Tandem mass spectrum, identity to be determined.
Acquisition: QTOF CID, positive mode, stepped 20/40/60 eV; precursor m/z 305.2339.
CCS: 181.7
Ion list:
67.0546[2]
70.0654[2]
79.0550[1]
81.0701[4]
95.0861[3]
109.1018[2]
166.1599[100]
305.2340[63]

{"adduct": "[M+H]+", "neutral_mass": "304.2263", "precursor_ion": "C17H29N4O+", "fragments": "166.1599 C11H20N+; 81.0701 C6H9+", "formula": "C17H28N4O", "rdbe": "6", "groups": "amide, tertiary amine, piperidine, pyrazole", "smiles": "Cc1n[nH]c(C)c1NC(=O)CN1CCC2(CCCCC2)CC1"}
